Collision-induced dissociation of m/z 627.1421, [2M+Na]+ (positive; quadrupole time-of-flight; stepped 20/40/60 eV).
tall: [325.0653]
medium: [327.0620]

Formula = C12H18N2O3S2
Precursor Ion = C24H36N4NaO6S4+
Fragments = 325.0653 C12H18N2NaO3S2+
